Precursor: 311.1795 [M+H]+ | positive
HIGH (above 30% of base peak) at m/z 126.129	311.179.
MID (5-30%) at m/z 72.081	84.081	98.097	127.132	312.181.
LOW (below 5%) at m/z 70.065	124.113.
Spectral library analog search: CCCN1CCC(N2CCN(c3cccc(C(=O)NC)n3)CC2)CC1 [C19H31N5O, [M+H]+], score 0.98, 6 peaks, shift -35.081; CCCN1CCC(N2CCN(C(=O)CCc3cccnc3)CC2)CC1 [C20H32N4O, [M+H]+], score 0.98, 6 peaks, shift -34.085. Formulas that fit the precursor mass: C24H22 (+0.2 ppm), C14H20F2N6 (+1.5 ppm), C16H26N2O2S (+2.3 ppm); 24 CHNOPSFCl formulas within 10 ppm. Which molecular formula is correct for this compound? C16H26N2O2S. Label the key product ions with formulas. 126.129 C8H16N+; 98.097 C6H12N+; 84.081 C5H10N+; 72.081 C4H10N+. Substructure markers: 84.081 = tetrahydropyridinium (piperidine type). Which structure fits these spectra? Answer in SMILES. CCCN1CCC(Nc2ccc(C)c(S(C)(=O)=O)c2)CC1. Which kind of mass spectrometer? Bruker timsTOF Pro 2. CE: stepped 20/40/60 eV. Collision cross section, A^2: 173.8.
